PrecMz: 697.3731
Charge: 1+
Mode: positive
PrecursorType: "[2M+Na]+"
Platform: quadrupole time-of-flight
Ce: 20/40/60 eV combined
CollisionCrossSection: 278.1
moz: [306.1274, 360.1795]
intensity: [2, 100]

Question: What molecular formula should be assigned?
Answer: C19H23N5O
Question: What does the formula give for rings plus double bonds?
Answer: 11
